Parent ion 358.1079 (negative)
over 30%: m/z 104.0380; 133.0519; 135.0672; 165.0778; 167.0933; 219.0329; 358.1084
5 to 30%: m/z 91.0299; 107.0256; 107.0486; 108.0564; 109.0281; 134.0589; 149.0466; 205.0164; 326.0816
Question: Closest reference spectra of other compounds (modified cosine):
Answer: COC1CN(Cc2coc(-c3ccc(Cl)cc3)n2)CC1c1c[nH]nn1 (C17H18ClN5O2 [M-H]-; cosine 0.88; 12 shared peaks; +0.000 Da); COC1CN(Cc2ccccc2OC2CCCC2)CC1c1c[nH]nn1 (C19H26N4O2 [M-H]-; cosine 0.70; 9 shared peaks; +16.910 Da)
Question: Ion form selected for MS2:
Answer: [M-H]-
Question: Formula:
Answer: C17H18ClN5O2
Question: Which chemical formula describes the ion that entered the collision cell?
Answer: C17H17ClN5O2-
Question: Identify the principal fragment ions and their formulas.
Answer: 219.0329 C11H8ClN2O-; 165.0778 C7H9N4O-; 135.0672 C6H7N4-; 133.0519 C6H5N4-; 104.0380 C6H4N2-
Question: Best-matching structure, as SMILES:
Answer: c1ccc(Cl)cc1-c1nc(CN2CC(OC)C(c3c[nH]nn3)C2)co1
Question: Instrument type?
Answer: Bruker timsTOF Pro 2
Question: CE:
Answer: 40 eV
Question: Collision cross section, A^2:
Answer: 194.8
